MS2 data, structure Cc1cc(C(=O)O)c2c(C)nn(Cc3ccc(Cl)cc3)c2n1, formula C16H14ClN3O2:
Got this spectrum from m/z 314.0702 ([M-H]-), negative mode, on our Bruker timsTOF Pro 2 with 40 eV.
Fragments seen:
{145.0643, 100}
{130.0405, 21}
{270.0802, 7}
{234.1030, 4}
